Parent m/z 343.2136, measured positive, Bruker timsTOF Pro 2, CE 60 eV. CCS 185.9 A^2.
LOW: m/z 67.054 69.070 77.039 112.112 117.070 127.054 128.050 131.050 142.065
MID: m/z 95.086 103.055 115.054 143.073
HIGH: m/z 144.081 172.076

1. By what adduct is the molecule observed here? [M+H]+
2. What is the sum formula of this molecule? C19H26N4O2
3. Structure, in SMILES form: Cn1c(=O)c(CNC(=O)NC(CN)C2CCCC2)cc2ccccc21
